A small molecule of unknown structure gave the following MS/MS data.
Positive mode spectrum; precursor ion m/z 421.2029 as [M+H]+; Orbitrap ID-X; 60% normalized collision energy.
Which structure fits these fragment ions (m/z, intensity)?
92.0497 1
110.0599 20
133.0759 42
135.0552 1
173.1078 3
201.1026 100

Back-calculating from [M+H]+, 421.2029 - 1.0073 yields a neutral mass of 420.1956 Da.
formula_candidates=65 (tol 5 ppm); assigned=C24H25FN4O2; error=-1.3 ppm; rdbe=14
How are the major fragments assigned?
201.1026 C12H13N2O+, loss of C12H13FN2O
173.1078 C11H13N2+, loss of C13H13FN2O2
133.0759 C8H9N2+, loss of C16H17FN2O2
Record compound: Ocaperidone [C24H25FN4O2] Cc1nc2c(C)cccn2c(=O)c1CCN1CCC(c2noc3cc(F)ccc23)CC1
